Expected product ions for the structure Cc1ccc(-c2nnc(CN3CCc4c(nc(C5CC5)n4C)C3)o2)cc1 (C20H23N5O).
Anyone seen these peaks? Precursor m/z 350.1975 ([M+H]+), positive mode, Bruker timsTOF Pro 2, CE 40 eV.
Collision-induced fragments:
117.0704 [0.03], 119.0496 [0.06], 134.0842 [0.03], 149.1079 [1.00], 161.1077 [0.11], 163.1234 [0.03], 173.0712 [0.05], 190.1341 [0.36]
